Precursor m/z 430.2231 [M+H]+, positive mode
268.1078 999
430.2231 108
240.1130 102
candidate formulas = C21H32FNO7 (-1.1 ppm), C25H27N5O2 (-1.5 ppm), C20H35F4NS2 (+2.6 ppm), C22H36FNO2S2 (-3.1 ppm), C17H34ClF2N5OS (+4.1 ppm); 47 CHNOPSFCl formulas within 5 ppm
formula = C25H27N5O2
precursor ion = C25H28N5O2+
fragments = 268.1078 C15H14N3O2+; 240.1130 C14H14N3O+
smiles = n1nc(-c2cc3ccccc3n2CC(=O)N2CCN(c3ccccc3)CC2)oc1CCC
instrument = Orbitrap ID-X
collision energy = NCE 15%
